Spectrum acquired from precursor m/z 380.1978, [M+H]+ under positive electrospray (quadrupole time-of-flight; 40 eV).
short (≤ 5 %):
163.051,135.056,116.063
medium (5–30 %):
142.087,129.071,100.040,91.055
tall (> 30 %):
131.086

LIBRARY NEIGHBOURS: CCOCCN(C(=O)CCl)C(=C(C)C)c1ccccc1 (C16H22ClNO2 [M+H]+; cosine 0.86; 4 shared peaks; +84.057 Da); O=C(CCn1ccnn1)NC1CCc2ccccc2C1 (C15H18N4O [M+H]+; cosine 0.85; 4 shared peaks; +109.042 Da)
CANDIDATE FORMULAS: C13H27FN7O3P (+2.2 ppm), C22H25N3O3 (+2.5 ppm), C27H25NO (-8.2 ppm); 56 CHNOPSFCl formulas within 10 ppm
FORMULA: C22H25N3O3
PRECURSOR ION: C22H26N3O3+
FRAGMENTS: 163.051 C8H7N2O2+, 131.086 C10H11+, 129.071 C10H9+, 116.063 C9H8+, 91.055 C7H7+
DIAGNOSTIC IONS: 91.055 = benzyl/tropylium
SMILES: CCCN(C(=O)CCc1nc(-c2ccoc2)no1)C1CCc2ccccc2C1
